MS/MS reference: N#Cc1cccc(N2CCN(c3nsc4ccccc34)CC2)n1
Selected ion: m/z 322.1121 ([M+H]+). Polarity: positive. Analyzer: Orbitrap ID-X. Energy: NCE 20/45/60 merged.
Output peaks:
strong: [146.071 177.048 322.112]
medium: [109.010 119.060 121.039 136.021 150.037 172.087]
weak: [84.081 120.055 152.016]
